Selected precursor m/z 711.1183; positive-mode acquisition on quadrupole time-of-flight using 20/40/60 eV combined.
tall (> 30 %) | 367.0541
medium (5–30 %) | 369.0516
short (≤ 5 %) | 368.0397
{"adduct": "[2M+Na]+", "formula": "C17H16N2O2S2", "precursor_ion": "C34H32N4NaO4S4+"}
